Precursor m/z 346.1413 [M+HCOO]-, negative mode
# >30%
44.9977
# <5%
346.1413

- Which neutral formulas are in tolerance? C9H19N9OS (-0.8 ppm), C16H19N3O3 (+1.5 ppm), C10H25Cl2N5O (-1.7 ppm), C14H24NO4P (-4.0 ppm), C10H20N7O2P (+4.9 ppm); 16 CHNOPSFCl formulas within 5 ppm
- Formula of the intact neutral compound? C16H19N3O3
- Total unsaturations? 9
- Putative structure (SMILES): O=C(NCc1cccnc1-c1ccco1)NC1CCOCC1
- Instrument: Orbitrap ID-X
- Collision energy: NCE 15%
